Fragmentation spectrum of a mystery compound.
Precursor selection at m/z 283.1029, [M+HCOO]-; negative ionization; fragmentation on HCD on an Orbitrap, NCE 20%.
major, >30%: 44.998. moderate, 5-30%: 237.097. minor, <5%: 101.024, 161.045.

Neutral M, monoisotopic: 238.1053
Which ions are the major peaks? 237.097 C9H17O7-, 161.045 C6H9O5-, 44.998 CHO2-
Which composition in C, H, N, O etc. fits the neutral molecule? C9H18O7
Name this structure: 2-Hydroxypropyl beta-D-glucopyranoside
Predicted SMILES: OC(C)COC1OC(CO)C(O)C(O)C1O
